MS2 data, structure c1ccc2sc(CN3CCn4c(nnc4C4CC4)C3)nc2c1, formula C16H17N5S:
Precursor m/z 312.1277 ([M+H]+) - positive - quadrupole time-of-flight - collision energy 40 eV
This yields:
163.099 (100, C8H11N4+), 164.106 (75, C8H12N4+), 149.083 (22, C7H9N4+), 148.022 (22, C8H6NS+), 136.088 (19, C7H10N3+), 177.114 (7, C9H13N4+), 122.071 (7, C6H8N3+), 150.037 (4, C8H8NS+), 136.075 (4, C6H8N4+), 110.071 (3, C5H8N3+), 135.067 (3, C6H7N4+), 109.064 (3, C5H7N3+)
Collision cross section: 166.6
